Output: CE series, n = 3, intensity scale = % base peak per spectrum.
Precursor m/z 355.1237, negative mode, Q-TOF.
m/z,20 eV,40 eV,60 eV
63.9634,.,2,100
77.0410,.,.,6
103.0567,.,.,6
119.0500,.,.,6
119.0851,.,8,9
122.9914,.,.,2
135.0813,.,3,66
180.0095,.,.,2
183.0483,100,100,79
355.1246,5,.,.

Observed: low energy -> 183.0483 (C9H11O2S-) base peak; high energy -> 63.9634 (O2S-) base peak.
Adduct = [M-H]-
Formula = C18H20N4O2S
Name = N-(1-benzyl-1H-1,2,3-triazol-4-yl)-2-(propan-2-yl)benzene-1-sulfonamide
Smiles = CC(C)c1ccccc1S(=O)(=O)Nc1cn(Cc2ccccc2)nn1
